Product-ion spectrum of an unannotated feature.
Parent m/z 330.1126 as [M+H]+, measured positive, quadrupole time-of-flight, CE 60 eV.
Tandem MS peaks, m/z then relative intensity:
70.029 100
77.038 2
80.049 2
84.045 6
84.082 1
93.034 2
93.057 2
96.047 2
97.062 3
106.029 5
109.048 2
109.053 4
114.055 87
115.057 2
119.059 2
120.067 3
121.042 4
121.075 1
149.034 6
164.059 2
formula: C13H19N3O5S
smiles: c1ccc(NS(=O)(=O)N(C)C)cc1OC(=O)N1CCOCC1
name: 3-[(dimethylsulfamoyl)amino]phenyl morpholine-4-carboxylate
